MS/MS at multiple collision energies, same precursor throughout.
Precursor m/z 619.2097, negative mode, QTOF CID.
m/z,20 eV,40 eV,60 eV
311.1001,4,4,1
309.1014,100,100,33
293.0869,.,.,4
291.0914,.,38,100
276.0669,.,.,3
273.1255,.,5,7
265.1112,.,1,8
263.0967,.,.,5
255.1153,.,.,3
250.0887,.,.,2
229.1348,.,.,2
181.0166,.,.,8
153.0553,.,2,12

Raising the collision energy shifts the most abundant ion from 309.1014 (C15H18ClN2O3-) to 291.0914 (C15H16ClN2O2-).
Which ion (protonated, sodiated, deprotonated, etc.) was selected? [2M-H]-. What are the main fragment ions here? 309.1014 C15H18ClN2O3-, 291.0914 C15H16ClN2O2-, 153.0553 C8H9O3-. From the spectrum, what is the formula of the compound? C15H19ClN2O3. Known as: 4-{[(1S)-1-(5-chloropyridin-2-yl)ethyl]carbamoyl}cyclohexane-1-carboxylic acid. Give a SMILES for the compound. CC(NC(=O)C1CCC(C(=O)O)CC1)c1ccc(Cl)cn1.
